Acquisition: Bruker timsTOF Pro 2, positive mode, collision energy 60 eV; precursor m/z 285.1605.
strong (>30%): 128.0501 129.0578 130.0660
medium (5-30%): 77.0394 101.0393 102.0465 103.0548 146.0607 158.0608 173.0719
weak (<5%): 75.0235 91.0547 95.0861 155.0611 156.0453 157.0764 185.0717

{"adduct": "[M+H]+", "formula": "C17H20N2O2", "smiles": "O=C(NCC1(CO)CCCC1)c1cnc2ccccc2c1"}
